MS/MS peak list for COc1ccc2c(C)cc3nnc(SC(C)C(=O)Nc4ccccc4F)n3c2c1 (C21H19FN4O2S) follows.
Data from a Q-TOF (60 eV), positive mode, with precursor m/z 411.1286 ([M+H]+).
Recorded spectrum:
# over 30%
188.0951, 187.0871, 172.0733, 160.0764, 159.0924
# 5 to 30%
246.0698, 244.0544, 156.0688, 145.0751, 117.0578, 116.0502
